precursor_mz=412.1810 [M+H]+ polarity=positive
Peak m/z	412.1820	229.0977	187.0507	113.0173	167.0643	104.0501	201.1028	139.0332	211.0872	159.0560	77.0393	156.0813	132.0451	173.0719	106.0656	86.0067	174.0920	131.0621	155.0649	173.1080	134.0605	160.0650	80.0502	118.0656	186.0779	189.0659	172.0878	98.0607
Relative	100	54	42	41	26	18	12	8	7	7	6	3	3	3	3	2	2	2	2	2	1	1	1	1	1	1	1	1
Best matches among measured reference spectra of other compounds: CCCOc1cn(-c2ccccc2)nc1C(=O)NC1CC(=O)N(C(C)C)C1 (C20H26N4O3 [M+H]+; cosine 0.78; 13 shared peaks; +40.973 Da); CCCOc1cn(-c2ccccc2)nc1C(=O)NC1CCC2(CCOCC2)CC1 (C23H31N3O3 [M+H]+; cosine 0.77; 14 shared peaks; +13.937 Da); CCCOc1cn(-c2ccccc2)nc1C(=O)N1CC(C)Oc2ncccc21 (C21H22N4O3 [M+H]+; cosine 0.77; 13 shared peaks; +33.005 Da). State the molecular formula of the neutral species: C21H25N5O2S. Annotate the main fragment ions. 229.0977 C13H13N2O2+; 201.1028 C12H13N2O+; 187.0507 C10H7N2O2+; 167.0643 C8H11N2S+; 113.0173 C4H5N2S+. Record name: 1-phenyl-4-propoxy-N-[1-(1,3-thiazol-2-yl)piperidin-4-yl]-1H-pyrazole-3-carboxamide. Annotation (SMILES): CCCOc1cn(-c2ccccc2)nc1C(=O)NC1CCN(c2nccs2)CC1. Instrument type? Bruker timsTOF Pro 2. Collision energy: 20/40/60 eV combined. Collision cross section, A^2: 203.6.
